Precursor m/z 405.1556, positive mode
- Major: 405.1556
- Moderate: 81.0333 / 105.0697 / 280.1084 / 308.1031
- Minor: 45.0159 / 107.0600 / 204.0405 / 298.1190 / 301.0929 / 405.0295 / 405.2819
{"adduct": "[M+H]+", "formula": "C22H20N4O4", "fragments": "308.1031 C17H14N3O3+; 280.1084 C16H14N3O2+; 204.0405 C9H6N3O3+; 105.0697 C8H9+; 81.0333 C5H5O+", "groups": "amide; benzene ring; pyridine; furan; pyrimidine", "smiles": "O=c1n(CCc2ccccc2)c(=O)c2ncccc2n1CC(=O)NCc1ccco1", "instrument": "Orbitrap ID-X", "collision_energy": "NCE 20"}
